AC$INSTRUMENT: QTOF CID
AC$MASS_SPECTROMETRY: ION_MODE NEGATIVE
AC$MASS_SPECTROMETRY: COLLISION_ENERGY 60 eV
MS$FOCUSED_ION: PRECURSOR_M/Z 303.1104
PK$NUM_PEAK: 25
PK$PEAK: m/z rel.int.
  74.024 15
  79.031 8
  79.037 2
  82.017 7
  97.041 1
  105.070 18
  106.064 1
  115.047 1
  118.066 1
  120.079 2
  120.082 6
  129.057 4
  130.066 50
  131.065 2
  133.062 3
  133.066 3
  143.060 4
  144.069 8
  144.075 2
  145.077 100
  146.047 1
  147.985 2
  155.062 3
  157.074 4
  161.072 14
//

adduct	[M-H]-
formula	C14H16N4O4
groups	carboxylic acid; amide; benzene ring
smiles	Cc1ccc(C)c(-n2cnc(=O)n2CC(=O)NCC(=O)O)c1
